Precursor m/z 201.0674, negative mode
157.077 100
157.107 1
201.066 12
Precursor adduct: [M-H]-
Exact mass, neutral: 202.0742
Formula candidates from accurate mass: C11H10N2O2 (+2.2 ppm), C6H13F3N2S (-2.4 ppm), C8H11FN2O3 (-3.4 ppm)
Write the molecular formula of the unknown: C11H10N2O2
Note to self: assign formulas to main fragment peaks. 157.077 C10H9N2-
Equivalents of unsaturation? 8
What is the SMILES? Cc1nnc2ccc(C(=O)O)cc2c1C
Which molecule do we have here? 3,4-dimethylcinnoline-6-carboxylic acid
MS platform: Orbitrap ID-X
Which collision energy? merged NCE 20/30/60
